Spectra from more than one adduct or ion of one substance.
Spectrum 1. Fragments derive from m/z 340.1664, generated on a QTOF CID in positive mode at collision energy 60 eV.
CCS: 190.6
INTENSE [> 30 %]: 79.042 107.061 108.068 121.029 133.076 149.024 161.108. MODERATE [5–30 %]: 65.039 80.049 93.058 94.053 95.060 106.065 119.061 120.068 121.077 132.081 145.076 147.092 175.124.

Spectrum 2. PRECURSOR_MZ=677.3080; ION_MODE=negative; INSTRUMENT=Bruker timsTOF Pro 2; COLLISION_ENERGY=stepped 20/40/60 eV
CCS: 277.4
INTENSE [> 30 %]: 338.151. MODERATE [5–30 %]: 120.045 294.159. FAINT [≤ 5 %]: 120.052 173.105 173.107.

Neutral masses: 339.1591 from 340.1664 as [M+H]+, 339.1576 from 677.3080 as [2M-H]-.
formula	C19H21N3O3
fragments	from the [2M-H]- precursor, 338.151 C19H20N3O3-; 294.159 C18H20N3O-; 120.045 C7H6NO-
smiles	O=C(O)c1ccc(C(=O)NCC2CCN(c3ccncc3)CC2)cc1
name	4-({[1-(pyridin-4-yl)piperidin-4-yl]methyl}carbamoyl)benzoic acid
